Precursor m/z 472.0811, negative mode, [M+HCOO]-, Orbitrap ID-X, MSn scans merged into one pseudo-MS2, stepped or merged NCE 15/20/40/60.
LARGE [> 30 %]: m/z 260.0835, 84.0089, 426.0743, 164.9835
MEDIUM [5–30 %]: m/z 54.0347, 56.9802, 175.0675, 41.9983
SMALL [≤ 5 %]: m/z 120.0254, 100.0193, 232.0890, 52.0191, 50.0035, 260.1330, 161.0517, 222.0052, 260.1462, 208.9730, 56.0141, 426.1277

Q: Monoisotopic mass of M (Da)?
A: 427.0824
Q: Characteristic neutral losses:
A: CH2O2 (formic acid from the adduct) to 426.0743
Q: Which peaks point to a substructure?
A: 41.9983 = cyanate
Q: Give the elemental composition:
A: C21H18FN3O2S2
Q: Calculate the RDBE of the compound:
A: 14
Q: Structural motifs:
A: amide; alcohol; benzene ring; thiophene; pyrazole; aryl fluoride
Q: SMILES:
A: Cn1nc(-c2ccc(F)cc2)cc1C(=O)NCC(O)c1ccc(-c2cccs2)s1
